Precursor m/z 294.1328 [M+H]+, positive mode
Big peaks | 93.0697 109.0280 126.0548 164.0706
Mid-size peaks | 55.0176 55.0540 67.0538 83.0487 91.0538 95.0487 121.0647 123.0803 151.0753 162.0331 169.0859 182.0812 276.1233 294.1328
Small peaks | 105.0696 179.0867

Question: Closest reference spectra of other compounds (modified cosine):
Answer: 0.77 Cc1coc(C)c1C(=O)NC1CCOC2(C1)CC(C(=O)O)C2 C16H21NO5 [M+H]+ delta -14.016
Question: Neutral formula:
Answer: C15H19NO5
Question: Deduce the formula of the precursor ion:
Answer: C15H20NO5+
Question: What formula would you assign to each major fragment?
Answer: 276.1233 C15H18NO4+; 164.0706 C9H10NO2+; 151.0753 C9H11O2+; 126.0548 C6H8NO2+; 109.0280 C6H5O2+; 95.0487 C6H7O+; 93.0697 C7H9+; 91.0538 C7H7+
Question: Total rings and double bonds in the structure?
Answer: 7
Question: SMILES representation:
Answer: Cc1coc(C(=O)NC2CCOC3(C2)CC(C(=O)O)C3)c1
Question: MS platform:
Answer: Orbitrap ID-X
Question: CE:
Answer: stepped or merged NCE 15/20/60
